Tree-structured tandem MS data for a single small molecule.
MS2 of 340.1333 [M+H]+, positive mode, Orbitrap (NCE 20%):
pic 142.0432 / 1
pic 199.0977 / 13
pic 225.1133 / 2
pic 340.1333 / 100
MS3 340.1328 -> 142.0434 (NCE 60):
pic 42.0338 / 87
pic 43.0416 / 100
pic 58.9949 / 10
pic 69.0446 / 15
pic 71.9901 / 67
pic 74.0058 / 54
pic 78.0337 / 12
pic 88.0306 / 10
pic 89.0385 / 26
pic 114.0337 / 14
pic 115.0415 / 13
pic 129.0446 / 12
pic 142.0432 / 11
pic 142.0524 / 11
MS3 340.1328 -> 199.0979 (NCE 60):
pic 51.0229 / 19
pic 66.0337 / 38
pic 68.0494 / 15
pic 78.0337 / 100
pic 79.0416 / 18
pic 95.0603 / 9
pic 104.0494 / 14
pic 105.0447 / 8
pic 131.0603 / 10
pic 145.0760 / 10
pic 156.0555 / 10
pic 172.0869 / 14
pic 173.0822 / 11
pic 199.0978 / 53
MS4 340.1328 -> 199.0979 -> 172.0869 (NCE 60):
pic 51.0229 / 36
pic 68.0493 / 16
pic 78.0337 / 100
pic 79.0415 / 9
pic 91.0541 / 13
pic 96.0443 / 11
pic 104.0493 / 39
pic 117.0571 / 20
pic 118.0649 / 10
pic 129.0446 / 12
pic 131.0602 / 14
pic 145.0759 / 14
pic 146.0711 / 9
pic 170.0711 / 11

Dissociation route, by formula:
C16H18N7S+ -(C11H10N4)-> C5H8N3S+
C16H18N7S+ -(C5H7N3S)-> C11H11N4+ -(CHN)-> C10H10N3+
What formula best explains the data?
C16H17N7S
Give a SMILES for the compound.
Cc1nsc(N2CCN(c3ccc(-c4cccnc4)nn3)CC2)n1
